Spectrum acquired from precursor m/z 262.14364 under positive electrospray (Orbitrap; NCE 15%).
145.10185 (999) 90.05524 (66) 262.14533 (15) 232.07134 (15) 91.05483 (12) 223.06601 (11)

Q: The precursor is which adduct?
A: [M+H]+
Q: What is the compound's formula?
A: C15H19NO3
Q: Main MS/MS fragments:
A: 145.10185 C11H13+, 90.05524 C3H8NO2+
Q: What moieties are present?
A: carboxylic acid, amide, benzene ring
Q: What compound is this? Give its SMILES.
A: CN(CC(=O)O)C(=O)C1(c2ccccc2)CCCC1
